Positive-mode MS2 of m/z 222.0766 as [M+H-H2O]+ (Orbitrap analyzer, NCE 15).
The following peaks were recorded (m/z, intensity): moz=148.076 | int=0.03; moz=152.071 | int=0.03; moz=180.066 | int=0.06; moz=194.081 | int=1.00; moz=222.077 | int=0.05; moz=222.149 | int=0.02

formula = C11H13NO5
fragments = 194.081 C10H12NO3+; 180.066 C9H10NO3+; 148.076 C9H10NO+
class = Carbonyl compounds
smiles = CC(=O)c1[nH]cc(CCC(=O)O)c1CC(=O)O
